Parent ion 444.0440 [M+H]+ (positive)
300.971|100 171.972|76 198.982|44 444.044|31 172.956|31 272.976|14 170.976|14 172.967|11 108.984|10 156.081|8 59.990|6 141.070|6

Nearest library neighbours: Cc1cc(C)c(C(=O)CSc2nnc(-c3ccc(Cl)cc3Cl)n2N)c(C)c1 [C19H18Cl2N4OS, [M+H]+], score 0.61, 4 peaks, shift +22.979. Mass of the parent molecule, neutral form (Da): 443.0374. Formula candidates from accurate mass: C20H15Cl2N5OS (-1.6 ppm), C19H3F6N7 (+3.0 ppm), C14H13N5O10S (-3.6 ppm), C17H16Cl2FN5O2S (-4.2 ppm), C12H14N9O4PS2 (+4.4 ppm); 166 CHNOPSFCl formulas within 5 ppm. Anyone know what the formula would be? C20H15Cl2N5OS. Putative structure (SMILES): Nn1c(SCC(=O)Nc2ccc3ccccc3c2)nnc1-c1ccc(Cl)c(Cl)c1. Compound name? 2-{[4-amino-5-(3,4-dichlorophenyl)-4H-1,2,4-triazol-3-yl]sulfanyl}-N-(naphthalen-2-yl)acetamide. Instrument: Orbitrap ID-X, MSn scans merged into one pseudo-MS2. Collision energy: NCE 20/30/40/60 merged.
